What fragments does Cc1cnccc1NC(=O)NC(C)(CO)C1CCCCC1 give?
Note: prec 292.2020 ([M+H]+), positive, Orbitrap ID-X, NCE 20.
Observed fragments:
strong (>30%): 109.0758 [C6H9N2+]
medium (5-30%): 135.0552 [C7H7N2O+] 152.0817 [C7H10N3O+] 158.1539 [C9H20NO+] 292.2029 [C16H26N3O2+]
